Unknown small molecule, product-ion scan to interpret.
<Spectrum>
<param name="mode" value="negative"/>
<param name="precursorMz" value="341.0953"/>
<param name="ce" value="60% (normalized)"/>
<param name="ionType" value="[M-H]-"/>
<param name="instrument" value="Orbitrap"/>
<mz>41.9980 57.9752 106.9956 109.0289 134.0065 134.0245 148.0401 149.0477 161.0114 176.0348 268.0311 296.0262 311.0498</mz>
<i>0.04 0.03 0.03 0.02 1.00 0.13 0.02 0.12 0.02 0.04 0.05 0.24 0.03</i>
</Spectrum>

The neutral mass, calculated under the [M-H]- assumption, is 341.0953 + 1.0073 = 342.1026 Da.
Within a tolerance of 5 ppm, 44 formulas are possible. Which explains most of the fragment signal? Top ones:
C11H15FN8O2S +0.9 ppm, 85%
C18H18N2O3S -3.6 ppm, 100%
C12H17F3N2O6 -3.8 ppm, 85%
C9H20FN6O3PS -3.9 ppm, 98%
Fragment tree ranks C18H18N2O3S first (-3.6 ppm, RDBE 11).
Proposed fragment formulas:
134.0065 C7H4NS-, loss of C11H13NO3
41.9980 CNO-, loss of C17H17NO2S; cyanate
Fragmentation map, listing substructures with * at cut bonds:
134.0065 *c1ccc2ncsc2c1
Identified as COc1ccc(C(C)NC(=O)c2ccc3ncsc3c2)cc1OC (molecular formula C18H18N2O3S).
